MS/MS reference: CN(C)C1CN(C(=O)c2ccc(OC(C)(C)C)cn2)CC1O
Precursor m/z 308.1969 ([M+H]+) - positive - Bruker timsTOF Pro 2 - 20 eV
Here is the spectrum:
122.025:5[C6H4NO2+] 189.067:12[C10H9N2O2+] 207.078:4[C10H11N2O3+] 208.109:5[C10H14N3O2+] 234.125:2[C12H16N3O2+] 252.135:100[C12H18N3O3+] 308.197:3[C16H26N3O3+]
